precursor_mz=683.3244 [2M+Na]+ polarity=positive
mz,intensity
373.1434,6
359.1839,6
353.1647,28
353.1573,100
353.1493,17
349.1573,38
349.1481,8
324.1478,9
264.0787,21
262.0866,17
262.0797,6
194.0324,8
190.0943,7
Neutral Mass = 330.1667
Formula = C15H21F3N4O
Fragments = 190.0943 C8H13N3NaO+
Rdbe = 6
Smiles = CC(C)Cn1ccc(C(=O)NCC23CNCC2(C(F)(F)F)C3)n1
Instrument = Bruker timsTOF Pro 2
Collision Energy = 60 eV
Ccs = 258.9
